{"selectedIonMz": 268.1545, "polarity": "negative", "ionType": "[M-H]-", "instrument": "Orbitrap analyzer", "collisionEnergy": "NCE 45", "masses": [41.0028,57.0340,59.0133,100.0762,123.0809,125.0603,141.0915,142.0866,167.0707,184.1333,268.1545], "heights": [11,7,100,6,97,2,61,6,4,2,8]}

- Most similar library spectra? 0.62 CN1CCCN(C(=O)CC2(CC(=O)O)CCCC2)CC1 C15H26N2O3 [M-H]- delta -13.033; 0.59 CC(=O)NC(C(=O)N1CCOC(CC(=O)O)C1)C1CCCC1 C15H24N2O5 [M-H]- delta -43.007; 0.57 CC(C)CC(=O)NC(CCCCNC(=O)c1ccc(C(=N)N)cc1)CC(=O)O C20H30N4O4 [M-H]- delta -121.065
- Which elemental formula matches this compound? C14H23NO4
- What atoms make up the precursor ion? C14H22NO4-
- Main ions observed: 141.0915 C8H13O2-, 123.0809 C8H11O-, 59.0133 C2H3O2-, 57.0340 C3H5O-, 41.0028 C2HO-
- Best-matching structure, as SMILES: CC1COCCN1C(=O)CC1(CC(=O)O)CCCC1
